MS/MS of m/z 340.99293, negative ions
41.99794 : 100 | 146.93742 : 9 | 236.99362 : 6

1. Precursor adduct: [M-H]-
2. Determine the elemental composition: C16H11BrN2O2
3. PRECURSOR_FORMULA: C16H10BrN2O2-
4. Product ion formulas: 41.99794 CNO-
5. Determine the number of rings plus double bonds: 12
6. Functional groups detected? amide, benzene ring, pyridine, aryl bromide
7. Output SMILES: NC(=O)c1cc(Oc2ccc(Br)cc2)nc2ccccc12
8. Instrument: Orbitrap ID-X
9. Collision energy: NCE 20
